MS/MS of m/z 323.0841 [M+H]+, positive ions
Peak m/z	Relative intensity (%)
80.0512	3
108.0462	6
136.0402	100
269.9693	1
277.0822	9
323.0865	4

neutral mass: 322.0765
candidate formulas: C16H16FO4P (-0.6 ppm), C15H12F2N2O4 (+1.0 ppm), C13H9F3N6O (-6.7 ppm), C8H21ClFN4O2PS (-8.4 ppm), C9H21Cl2FN4OS (-9.0 ppm); 86 CHNOPSFCl formulas within 10 ppm
formula: C15H12F2N2O4
smiles: N(C(=O)c1ccc(C)[nH]c1=O)C(C(=O)O)c1cc(F)ccc1F
instrument: Bruker timsTOF Pro 2
collision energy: stepped 20/40/60 eV
ccs: 172.2
